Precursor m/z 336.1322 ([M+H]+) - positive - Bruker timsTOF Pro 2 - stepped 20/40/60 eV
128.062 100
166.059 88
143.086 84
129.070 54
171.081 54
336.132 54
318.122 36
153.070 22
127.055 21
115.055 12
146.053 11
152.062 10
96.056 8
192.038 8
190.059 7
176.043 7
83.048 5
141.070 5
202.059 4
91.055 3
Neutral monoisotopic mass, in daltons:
335.1245
Candidate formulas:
C13H22ClN3O5 (+0.4 ppm), C11H24ClF2N3O2S (+1.0 ppm), C17H16F3N3O (+1.1 ppm), C10H19FN7O3P (-6.5 ppm); 60 CHNOPSFCl formulas within 10 ppm
Proposed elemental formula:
C17H16F3N3O
Main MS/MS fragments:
171.081 C12H11O+, 166.059 C5H7F3N3+, 143.086 C11H11+, 129.070 C10H9+, 128.062 C5H7FN3+
Structure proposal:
O=C(Nc1ccn(CC(F)(F)F)n1)C1CC12CCc1ccccc12
